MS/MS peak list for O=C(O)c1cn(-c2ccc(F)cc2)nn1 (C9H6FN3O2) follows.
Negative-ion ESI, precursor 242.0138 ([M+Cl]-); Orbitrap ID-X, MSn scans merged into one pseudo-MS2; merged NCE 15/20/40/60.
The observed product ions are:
Abundant [>30%]: [134.0407; 162.0465 [C8H5FN3-]]
Less abundant [5-30%]: [114.0348; 40.0190]
Low abundance [<5%]: [64.0191]
